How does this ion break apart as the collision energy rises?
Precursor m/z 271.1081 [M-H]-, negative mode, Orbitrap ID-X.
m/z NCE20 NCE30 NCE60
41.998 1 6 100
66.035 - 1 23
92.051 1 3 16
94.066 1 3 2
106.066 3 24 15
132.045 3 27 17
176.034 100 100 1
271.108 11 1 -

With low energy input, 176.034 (C9H6NO3-) is the prominent product ion; with high energy input, 41.998 (CNO-) is.
Formula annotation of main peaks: 176.034 C9H6NO3-, 132.045 C8H6NO-, 106.066 C7H8N-, 92.051 C6H6N-, 66.035 C4H4N-, 41.998 CNO-
Which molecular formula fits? C15H16N2O3
Structure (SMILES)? Cc1ccc(C(=O)O)cc1NC(=O)C1(C#N)CCCC1
